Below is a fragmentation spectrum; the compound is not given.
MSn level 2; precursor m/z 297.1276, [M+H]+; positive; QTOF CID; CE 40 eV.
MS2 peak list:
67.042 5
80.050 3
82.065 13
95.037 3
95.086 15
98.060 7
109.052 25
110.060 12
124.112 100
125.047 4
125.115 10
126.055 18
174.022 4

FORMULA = C14H20N2O3S
SMILES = COc1cncc(S(=O)(=O)N2CC3CCCCC3C2)c1
NAME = (3aR,7aS)-2-[(5-methoxypyridin-3-yl)sulfonyl]-octahydro-1H-isoindole
